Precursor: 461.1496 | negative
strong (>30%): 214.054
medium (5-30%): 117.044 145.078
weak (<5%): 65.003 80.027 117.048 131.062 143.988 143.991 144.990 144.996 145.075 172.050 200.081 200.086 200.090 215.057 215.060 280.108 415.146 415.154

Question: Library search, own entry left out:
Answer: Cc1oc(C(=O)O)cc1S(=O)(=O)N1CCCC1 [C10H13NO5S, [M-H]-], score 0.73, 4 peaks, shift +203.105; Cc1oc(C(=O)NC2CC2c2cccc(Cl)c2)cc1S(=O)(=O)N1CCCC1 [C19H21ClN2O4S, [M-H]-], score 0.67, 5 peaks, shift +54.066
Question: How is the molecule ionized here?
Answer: [M+HCOO]-
Question: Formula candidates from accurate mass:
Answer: C20H24N4O4S (-1.0 ppm), C12H25FN6O7S (+5.9 ppm), C17H23ClF2N6O2 (-6.0 ppm), C16H30Cl2N2O6 (+7.9 ppm), C13H18F2N10O4 (+8.0 ppm); 169 CHNOPSFCl formulas within 10 ppm
Question: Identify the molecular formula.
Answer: C20H24N4O4S
Question: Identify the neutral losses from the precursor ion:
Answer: CH2O2 (formic acid from the adduct) to 415.146
Question: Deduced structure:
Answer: CCn1c(CNC(=O)c2cc(S(=O)(=O)N3CCCC3)c(C)o2)nc2ccccc21
Question: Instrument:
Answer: Bruker timsTOF Pro 2
Question: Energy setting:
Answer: 40 eV
Question: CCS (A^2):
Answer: 208.0
